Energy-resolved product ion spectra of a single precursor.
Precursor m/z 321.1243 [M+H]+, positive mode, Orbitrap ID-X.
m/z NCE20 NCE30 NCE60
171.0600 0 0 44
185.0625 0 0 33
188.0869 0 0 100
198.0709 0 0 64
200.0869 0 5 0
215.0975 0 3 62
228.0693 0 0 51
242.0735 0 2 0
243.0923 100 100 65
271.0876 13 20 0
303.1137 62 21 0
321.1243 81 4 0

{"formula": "C16H17FN2O4", "class": "Halobenzenes", "smiles": "COC(=O)C1C(c2cccc(F)c2)c2c([nH][nH]c2=O)CC1(C)O"}
